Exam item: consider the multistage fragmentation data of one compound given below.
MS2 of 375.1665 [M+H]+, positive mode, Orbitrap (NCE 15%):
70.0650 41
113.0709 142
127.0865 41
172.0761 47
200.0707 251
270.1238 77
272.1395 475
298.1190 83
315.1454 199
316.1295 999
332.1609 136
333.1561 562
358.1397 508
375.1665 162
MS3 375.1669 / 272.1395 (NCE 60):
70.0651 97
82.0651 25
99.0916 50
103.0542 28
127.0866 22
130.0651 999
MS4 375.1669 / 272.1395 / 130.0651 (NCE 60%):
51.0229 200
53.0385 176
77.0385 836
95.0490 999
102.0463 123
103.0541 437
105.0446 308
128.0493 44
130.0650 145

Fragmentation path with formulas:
C18H23N4O5+, minus C3H5NO3 gives C15H18N3O2+, minus C6H10N2O2 gives C9H8N+
Q: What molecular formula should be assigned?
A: C18H22N4O5
Q: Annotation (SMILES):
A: c1(C(C)=O)cn(CC(=O)NC(CCCNC(N)=O)C(=O)O)c2ccccc12
